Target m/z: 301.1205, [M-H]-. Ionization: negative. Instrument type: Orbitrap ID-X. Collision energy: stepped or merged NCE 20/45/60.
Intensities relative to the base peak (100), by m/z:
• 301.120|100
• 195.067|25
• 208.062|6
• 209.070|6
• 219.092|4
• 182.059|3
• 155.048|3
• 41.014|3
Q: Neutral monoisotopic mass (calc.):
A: 302.1280
Q: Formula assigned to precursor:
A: C17H13N6-
Q: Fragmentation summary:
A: 209.070 C11H7N5-; 208.062 C11H6N5-; 195.067 C11H7N4-
Q: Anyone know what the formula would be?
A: C17H14N6
Q: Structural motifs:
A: benzene ring; pyridine; pyrimidine
Q: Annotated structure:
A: c1ccc(-c2cc(NCc3cccnc3)n3ncnc3n2)cc1
